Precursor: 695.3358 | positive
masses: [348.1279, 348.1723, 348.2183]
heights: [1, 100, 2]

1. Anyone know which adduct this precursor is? [2M+H]+
2. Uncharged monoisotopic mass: 347.1634
3. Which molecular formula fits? C21H21N3O2
4. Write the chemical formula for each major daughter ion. 348.1723 C21H22N3O2+
5. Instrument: Bruker timsTOF Pro 2
6. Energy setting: 40 eV
7. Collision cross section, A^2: 258.7
